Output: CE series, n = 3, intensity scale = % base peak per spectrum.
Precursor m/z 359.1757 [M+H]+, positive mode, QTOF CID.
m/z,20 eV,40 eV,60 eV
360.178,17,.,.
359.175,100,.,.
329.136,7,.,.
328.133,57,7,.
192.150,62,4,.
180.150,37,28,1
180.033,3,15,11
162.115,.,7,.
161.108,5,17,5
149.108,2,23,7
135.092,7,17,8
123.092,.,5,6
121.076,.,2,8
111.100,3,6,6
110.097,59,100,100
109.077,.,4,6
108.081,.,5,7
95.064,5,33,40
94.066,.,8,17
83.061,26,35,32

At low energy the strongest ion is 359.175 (C18H24ClN6+), but at high energy 110.097 (C7H12N+) outgrows it.
formula: C18H23ClN6
smiles: Cc1c(Cl)cnc(NCC2CCCN(C)C2c2cncn2C)c1C#N
